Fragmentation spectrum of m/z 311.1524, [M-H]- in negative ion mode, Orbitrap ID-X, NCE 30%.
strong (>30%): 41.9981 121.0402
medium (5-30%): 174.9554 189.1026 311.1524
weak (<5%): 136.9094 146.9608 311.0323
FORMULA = C17H20N4O2
SMILES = CCN(CC)c1ccc(C=NNC(=O)c2ccncc2)c(O)c1
